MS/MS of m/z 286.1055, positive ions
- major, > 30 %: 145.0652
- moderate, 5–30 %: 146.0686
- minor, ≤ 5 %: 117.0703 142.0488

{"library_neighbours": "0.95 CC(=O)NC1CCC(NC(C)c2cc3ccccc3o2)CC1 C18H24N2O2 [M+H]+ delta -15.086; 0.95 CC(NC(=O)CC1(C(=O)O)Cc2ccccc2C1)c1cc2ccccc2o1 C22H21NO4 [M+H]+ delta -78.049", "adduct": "[M+H]+", "formula": "C14H14F3NO2", "fragments": "145.0652 C10H9O+; 117.0703 C9H9+", "groups": "amide, benzene ring, furan, trifluoromethyl", "smiles": "CC(c1cc2ccccc2o1)N(C)C(=O)CC(F)(F)F", "instrument": "Bruker timsTOF Pro 2", "collision_energy": "20 eV", "ccs": "232.9"}
